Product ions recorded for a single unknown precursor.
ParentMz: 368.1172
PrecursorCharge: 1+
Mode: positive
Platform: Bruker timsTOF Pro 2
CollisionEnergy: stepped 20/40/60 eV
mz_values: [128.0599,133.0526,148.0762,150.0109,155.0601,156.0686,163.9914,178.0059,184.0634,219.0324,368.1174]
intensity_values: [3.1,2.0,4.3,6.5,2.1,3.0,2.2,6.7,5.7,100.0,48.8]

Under [M+H]+, neutral M equals 368.1172 - 1.0073 = 367.1099 Da.
Formula: C20H18ClN3O2, +3.2 ppm, RDBE 13 (one of 108 candidates at 10 ppm).
Candidate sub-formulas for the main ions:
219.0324 C11H8ClN2O+, loss of C9H11NO
148.0762 C9H10NO+, loss of C11H9ClN2O
What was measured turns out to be COc1ccc2c(c1)CCN2C(=O)c1cn(C)nc1-c1ccccc1Cl, i.e. C20H18ClN3O2.
